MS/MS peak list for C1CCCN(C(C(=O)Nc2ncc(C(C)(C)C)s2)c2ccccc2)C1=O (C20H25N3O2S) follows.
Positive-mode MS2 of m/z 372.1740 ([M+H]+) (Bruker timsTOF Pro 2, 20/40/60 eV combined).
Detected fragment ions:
S [> 30 %]: [188.108 216.103]
M [5–30 %]: [91.055 160.113 82.066 157.080 117.071]
W [≤ 5 %]: [143.086 145.102 145.066 105.034]
